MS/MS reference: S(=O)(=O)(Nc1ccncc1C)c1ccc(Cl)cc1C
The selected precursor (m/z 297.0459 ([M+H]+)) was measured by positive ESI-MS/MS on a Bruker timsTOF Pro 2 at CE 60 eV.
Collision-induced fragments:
<mz_values>79.042 80.050 89.039 90.046 93.045 99.000 107.061 108.068 125.016</mz_values>
<intensity_values>9 88 8 4 11 6 33 100 17</intensity_values>
<ion>"C5H5N+" "C5H6N+" "C7H5+" "C7H6+" "C5H5N2+" "" "C6H7N2+" "C6H8N2+" "C7H6Cl+"</ion>
